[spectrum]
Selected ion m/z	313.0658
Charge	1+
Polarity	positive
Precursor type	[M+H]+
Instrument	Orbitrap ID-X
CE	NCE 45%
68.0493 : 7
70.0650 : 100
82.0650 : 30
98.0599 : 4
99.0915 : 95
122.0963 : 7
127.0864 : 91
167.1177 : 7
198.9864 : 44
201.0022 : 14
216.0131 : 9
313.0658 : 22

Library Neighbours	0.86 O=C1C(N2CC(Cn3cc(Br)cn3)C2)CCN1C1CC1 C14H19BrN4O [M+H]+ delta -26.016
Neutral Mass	312.0586
Formula	C12H17BrN4O
Fragments	216.0131 C7H11BrN3+, 201.0022 C7H10BrN2+, 198.9864 C7H8BrN2+, 127.0864 C6H11N2O+, 122.0963 C8H12N+, 99.0915 C5H11N2+, 82.0650 C5H8N+, 70.0650 C4H8N+
Smiles	O=C1NCCCC1N1CC(Cn2cc(Br)cn2)C1
